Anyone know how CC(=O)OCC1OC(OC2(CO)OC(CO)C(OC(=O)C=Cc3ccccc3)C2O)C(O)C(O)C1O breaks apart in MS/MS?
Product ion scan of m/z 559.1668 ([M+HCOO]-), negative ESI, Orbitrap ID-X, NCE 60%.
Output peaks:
59.0135 [6] 103.0551 [8] 147.0450 [100]
